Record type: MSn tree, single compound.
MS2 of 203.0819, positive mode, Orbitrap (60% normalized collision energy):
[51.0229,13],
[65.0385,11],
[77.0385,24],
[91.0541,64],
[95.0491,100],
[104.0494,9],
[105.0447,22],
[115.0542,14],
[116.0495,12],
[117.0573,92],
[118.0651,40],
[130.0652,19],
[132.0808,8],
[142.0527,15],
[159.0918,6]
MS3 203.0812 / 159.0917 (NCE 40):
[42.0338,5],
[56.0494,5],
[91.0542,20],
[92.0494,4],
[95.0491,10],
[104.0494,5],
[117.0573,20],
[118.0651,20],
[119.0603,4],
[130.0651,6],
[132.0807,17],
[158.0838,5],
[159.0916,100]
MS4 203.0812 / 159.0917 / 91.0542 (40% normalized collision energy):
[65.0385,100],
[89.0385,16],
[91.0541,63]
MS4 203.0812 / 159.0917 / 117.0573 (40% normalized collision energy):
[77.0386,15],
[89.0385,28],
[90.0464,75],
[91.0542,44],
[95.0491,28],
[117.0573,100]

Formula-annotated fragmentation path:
C11H11N2O2+, minus CO2 gives C10H11N2+, minus C2H4N gives C8H7N+
Question: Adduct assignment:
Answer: [M+H]+
Question: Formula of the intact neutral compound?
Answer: C11H10N2O2
Question: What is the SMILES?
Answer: Cc1c(C(=O)O)cnn1-c1ccccc1
